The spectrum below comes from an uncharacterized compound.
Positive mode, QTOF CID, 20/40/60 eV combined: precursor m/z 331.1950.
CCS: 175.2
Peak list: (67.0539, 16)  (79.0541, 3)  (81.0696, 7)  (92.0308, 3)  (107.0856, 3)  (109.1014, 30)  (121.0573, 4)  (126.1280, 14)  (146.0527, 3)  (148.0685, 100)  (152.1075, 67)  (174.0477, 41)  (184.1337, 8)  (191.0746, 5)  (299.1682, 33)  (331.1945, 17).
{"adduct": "[M+H]+", "formula": "C15H24F2N4O2", "smiles": "COCCC1(CNC(=O)Nc2cnn(CC(F)F)c2)CCCC1", "name": "1-[1-(2,2-difluoroethyl)-1H-pyrazol-4-yl]-3-{[1-(2-methoxyethyl)cyclopentyl]methyl}urea"}
